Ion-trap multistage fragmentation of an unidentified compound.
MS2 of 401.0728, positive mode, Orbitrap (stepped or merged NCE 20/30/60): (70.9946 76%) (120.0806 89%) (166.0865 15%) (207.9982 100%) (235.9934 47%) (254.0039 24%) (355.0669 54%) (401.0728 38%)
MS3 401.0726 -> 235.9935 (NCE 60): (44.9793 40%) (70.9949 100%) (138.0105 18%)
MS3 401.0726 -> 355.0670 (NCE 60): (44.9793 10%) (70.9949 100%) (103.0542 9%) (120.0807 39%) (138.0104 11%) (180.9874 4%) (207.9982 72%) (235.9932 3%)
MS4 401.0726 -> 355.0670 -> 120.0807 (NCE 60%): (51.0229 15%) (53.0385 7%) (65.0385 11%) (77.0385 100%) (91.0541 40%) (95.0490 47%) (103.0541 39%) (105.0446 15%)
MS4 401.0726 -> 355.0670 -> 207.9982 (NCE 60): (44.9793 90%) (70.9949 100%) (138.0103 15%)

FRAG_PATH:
C20H18ClN2O3S+ -(C9H11NO2)-> C11H7ClNOS+
C20H18ClN2O3S+ -(CH2O2)-> C19H16ClN2OS+ -(C11H6ClNOS)-> C8H10N+
C20H18ClN2O3S+ -(CH2O2)-> C19H16ClN2OS+ -(C9H9NO)-> C10H7ClNS+
By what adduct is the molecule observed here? [M+H]+. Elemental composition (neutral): C20H17ClN2O3S. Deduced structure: O=C(Cc1csc(-c2ccc(Cl)cc2)n1)NC(Cc1ccccc1)C(=O)O.
